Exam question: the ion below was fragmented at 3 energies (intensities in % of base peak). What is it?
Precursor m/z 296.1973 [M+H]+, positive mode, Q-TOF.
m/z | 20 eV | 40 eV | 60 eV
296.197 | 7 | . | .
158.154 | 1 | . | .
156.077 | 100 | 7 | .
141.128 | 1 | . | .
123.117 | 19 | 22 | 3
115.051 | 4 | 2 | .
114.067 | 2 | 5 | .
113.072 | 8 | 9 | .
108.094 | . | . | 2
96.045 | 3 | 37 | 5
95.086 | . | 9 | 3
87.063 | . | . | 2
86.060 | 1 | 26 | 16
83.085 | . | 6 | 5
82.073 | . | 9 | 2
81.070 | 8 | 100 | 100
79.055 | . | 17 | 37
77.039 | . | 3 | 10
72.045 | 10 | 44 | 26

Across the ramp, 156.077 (C6H10N3O2+) is the base peak at the low end and 81.070 (C6H9+) at the high end.
Main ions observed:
156.077 C6H10N3O2+; 123.117 C9H15+; 96.045 C5H6NO+; 86.060 C4H8NO+; 81.070 C6H9+; 79.055 C6H7+; 72.045 C3H6NO+
Based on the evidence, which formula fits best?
C15H25N3O3
What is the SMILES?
Cc1noc(C)c1NC(=O)NC(C)(CO)C1CCCCC1
Compound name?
1-(2-cyclohexyl-1-hydroxypropan-2-yl)-3-(3,5-dimethyl-1,2-oxazol-4-yl)urea
